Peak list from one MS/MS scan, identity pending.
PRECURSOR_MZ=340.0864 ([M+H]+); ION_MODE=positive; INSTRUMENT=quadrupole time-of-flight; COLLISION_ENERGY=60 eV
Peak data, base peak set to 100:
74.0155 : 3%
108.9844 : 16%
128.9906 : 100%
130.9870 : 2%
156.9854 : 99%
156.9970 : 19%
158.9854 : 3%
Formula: C15H15ClFN3O3
Groups: amide; benzene ring; aryl fluoride; aryl chloride
Smiles: N(Cc1nnc(C2CCCOC2)o1)C(=O)c1ccc(F)cc1Cl
